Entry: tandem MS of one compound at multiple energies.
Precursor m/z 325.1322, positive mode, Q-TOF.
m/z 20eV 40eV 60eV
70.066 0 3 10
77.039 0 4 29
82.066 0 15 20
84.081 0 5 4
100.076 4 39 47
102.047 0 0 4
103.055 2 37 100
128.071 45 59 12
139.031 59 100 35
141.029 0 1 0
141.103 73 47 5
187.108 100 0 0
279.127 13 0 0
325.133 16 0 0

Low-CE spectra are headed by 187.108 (C8H15N2O3+); high-CE spectra are headed by 103.055 (C8H7+).
1. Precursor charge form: [M+H]+
2. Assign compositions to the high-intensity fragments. 279.127 C15H20ClN2O+; 187.108 C8H15N2O3+; 141.103 C7H13N2O+; 139.031 C8H8Cl+; 128.071 C6H10NO2+; 103.055 C8H7+; 100.076 C5H10NO+; 82.066 C5H8N+
3. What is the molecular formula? C16H21ClN2O3
4. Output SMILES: CC(c1ccc(Cl)cc1)N(C)C(=O)CN1CCCC1C(=O)O
